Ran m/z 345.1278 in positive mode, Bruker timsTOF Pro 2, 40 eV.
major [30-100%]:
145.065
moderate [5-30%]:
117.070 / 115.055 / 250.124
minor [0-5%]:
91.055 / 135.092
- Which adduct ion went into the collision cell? [M+H]+
- Possible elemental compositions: C9H22FN6O3PS (+2.8 ppm), C18H20N2O3S (+3.1 ppm), C16H17FN6S (-4.1 ppm), C10H16F4N6O3 (-4.3 ppm), C14H24F3O2PS (+5.4 ppm); 79 CHNOPSFCl formulas within 10 ppm
- Neutral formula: C18H20N2O3S
- What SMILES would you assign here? CNS(=O)(=O)c1ccc(NC(=O)c2ccc3c(c2)CCC3)cc1C
- What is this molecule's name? N-[3-methyl-4-(methylsulfamoyl)phenyl]-2,3-dihydro-1H-indene-5-carboxamide
